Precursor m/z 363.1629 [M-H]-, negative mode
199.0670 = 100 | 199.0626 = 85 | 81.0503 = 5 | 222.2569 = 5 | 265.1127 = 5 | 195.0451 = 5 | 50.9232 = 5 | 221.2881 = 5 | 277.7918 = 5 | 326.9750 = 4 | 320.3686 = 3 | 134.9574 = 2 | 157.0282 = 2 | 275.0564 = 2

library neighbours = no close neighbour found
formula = C21H21FN4O
fragments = 199.0626 C10H7N4O-, 195.0451 C11H5N3O-
smiles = n1c(-c2cccc(NC(=O)C3(c4cccc(F)c4)CCCC3)c2)n[nH]c1C
instrument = Bruker timsTOF Pro 2
collision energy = 40 eV
ccs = 200.7
